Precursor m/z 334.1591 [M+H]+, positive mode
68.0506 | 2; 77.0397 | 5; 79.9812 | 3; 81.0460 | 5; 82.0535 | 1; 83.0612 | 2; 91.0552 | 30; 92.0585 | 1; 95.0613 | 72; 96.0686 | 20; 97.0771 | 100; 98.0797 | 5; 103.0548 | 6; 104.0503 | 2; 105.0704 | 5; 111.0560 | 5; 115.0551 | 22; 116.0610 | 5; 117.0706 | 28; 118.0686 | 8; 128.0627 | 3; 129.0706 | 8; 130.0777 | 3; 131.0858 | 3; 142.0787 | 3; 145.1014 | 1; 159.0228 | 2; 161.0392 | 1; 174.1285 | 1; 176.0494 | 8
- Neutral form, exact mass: 333.1511
- Which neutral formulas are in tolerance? C15H17F2N7 (+1.4 ppm), C17H23N3O2S (+2.2 ppm), C17H20FN3O3 (+8.9 ppm); 47 CHNOPSFCl formulas within 10 ppm
- Based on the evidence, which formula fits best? C17H23N3O2S
- Which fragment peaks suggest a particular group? 91.0552 = benzyl/tropylium; 77.0397 = phenyl
- What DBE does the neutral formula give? 8
- Structure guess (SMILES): Cc1cnn(C)c1S(=O)(=O)N1CC(C)(C)CC1c1ccccc1
- Instrument: Bruker timsTOF Pro 2
- Collision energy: 60 eV
- CCS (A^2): 172.9
